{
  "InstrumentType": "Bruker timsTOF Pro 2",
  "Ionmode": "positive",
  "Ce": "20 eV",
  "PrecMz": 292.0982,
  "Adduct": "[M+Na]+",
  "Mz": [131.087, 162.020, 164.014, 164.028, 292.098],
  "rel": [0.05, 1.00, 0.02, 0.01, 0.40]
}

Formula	C13H19NO3S
Fragments	162.020 C3H9NNaO3S+, 131.087 C10H11+
Smiles	COCCS(=O)(=O)NC1(c2ccccc2)CCC1
